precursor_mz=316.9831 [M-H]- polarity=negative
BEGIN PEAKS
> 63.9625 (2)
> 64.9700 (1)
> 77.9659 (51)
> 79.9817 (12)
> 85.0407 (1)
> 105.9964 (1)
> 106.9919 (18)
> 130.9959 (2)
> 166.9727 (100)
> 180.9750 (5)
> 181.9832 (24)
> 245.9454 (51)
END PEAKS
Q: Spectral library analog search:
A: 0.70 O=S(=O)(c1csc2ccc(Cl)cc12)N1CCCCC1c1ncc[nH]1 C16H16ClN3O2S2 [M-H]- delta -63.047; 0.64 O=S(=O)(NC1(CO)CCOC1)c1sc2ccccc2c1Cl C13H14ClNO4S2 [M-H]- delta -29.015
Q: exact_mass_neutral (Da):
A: 317.9900
Q: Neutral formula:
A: C11H11ClN2O3S2
Q: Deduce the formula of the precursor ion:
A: C11H10ClN2O3S2-
Q: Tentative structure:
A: c12cc(Cl)ccc1sc(S(=O)(=O)NCCC(N)=O)c2
Q: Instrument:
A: Bruker timsTOF Pro 2
Q: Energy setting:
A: 40 eV
Q: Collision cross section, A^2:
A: 168.8
